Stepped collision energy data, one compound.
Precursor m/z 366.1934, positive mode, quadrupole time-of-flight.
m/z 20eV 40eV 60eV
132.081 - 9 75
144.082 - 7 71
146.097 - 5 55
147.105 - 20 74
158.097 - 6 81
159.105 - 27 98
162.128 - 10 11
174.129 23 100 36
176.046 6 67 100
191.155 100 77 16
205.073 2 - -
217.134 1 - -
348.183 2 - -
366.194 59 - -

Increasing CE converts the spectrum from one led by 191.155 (C12H19N2+) to one led by 176.046 (C8H6N3O2+).
Precursor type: [M+H]+. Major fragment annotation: 191.155 C12H19N2+; 176.046 C8H6N3O2+; 174.129 C12H16N+; 162.128 C11H16N+; 159.105 C11H13N+; 158.097 C11H12N+; 147.105 C10H13N+; 146.097 C10H12N+. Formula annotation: C20H23N5O2. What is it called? 5-{2-[3-(dimethylamino)phenyl]pyrrolidine-1-carbonyl}-1-methyl-1H-pyrazolo[3,4-b]pyridin-4-ol. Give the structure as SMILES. CN(C)c1cccc(C2CCCN2C(=O)c2cnc3c(cnn3C)c2O)c1.
